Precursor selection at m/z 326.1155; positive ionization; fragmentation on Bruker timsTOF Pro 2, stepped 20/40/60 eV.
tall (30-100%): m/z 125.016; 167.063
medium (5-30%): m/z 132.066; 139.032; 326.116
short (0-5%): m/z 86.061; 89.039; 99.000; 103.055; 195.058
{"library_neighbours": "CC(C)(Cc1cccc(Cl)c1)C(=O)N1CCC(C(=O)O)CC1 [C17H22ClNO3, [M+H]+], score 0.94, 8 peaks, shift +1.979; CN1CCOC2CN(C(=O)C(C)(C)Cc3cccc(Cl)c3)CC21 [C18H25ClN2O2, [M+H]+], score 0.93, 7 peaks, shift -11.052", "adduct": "[M+H]+", "candidate_formulas": "C16H20ClNO4 (+0.4 ppm), C14H25ClFNS2 (-5.8 ppm), C9H16F5N3O4 (+6.5 ppm), C11H16N7O3P (+9.2 ppm); 55 CHNOPSFCl formulas within 10 ppm", "formula": "C16H20ClNO4", "diagnostic_ions": "125.016 = chlorobenzyl", "rdbe": "7", "smiles": "CC(C)(Cc1cccc(Cl)c1)C(=O)N1CCOC(C(=O)O)C1"}
